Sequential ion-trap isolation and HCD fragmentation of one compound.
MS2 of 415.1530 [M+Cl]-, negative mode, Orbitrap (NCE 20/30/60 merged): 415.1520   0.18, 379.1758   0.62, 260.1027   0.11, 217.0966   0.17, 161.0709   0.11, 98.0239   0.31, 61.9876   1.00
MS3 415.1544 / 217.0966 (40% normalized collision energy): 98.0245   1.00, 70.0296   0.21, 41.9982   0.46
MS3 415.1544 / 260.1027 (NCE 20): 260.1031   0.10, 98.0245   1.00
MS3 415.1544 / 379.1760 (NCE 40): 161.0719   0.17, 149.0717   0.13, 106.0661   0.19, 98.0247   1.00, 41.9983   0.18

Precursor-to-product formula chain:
C21H24ClN4O3-, minus C9H11ClN2O gives C12H13N2O2-
C21H24ClN4O3-, minus C8H10ClN gives C13H14N3O3-
C21H24ClN4O3-, minus ClH gives C21H23N4O3-
Which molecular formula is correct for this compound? C21H24N4O3. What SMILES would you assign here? O=C(CCNC(=O)C1CC(=O)N(Cc2ccccc2)C1)NCc1cccnc1.
